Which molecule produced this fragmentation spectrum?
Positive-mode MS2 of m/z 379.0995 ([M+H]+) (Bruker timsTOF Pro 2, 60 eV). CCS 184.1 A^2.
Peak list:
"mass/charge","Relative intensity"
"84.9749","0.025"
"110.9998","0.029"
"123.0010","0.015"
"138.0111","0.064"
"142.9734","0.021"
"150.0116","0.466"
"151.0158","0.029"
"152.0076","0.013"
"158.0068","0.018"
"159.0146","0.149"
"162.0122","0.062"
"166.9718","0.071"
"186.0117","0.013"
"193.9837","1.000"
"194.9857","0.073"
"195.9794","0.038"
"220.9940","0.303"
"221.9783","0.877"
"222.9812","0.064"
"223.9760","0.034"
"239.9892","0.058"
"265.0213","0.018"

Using [M+H]+, the arithmetic 379.0995 - 1.0073 gives 378.0922 Da for M.
Of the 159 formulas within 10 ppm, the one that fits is C17H19ClN4O2S (+1.3 ppm, RDBE 10).
Subformula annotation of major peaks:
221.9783 C10H5ClNOS+, loss of C7H15N3O
220.9940 C10H6ClN2S+, loss of C7H14N2O2
193.9837 C9H5ClNS+, loss of C8H15N3O2
159.0146 C9H5NS+, loss of C8H15ClN3O2
Candidate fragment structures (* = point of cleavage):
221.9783 *C(=O)c1csc(-c2ccc(Cl)cc2)n1
193.9837 *c1csc(-c2ccc(Cl)cc2)n1
159.0146 *c1ccc(-c2nc(*)cs2)cc1
Confirmed: CCNC(=O)N1CCN(C(=O)c2csc(-c3ccc(Cl)cc3)n2)CC1 (C17H19ClN4O2S).
